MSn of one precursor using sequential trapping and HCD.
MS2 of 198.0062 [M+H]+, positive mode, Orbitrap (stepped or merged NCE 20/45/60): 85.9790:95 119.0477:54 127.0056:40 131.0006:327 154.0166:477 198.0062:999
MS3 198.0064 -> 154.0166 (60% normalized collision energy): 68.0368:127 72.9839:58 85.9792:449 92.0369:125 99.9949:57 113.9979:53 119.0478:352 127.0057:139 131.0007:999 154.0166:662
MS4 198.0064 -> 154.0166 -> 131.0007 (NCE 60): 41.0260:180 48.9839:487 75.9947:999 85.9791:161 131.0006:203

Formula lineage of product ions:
C7H5ClN3O2+ -(CO2)-> C6H5ClN3+
What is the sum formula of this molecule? C7H4ClN3O2. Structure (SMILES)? O=C(O)c1cnc2ncc(Cl)cn12.
